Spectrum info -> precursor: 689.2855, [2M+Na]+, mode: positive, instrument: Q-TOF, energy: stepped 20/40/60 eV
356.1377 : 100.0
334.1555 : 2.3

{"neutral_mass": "333.1477", "formula": "C20H19N3O2"}
